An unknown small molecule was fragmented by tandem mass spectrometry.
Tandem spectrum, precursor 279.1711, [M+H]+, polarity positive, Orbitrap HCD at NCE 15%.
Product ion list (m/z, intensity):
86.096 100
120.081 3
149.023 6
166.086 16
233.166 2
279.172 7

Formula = C15H22N2O3
Smiles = CC(C)CC(N)C(=O)NC(Cc1ccccc1)C(=O)O
Name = H-leu-phe-oh
